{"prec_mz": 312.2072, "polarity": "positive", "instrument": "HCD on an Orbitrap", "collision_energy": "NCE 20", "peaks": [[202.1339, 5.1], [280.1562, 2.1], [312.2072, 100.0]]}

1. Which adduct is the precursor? [M+H]+
2. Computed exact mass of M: 311.1998
3. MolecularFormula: C19H25N3O
4. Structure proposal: O=C(C1CCCCC1)N1CCCC(c2nc3ccccc3[nH]2)C1
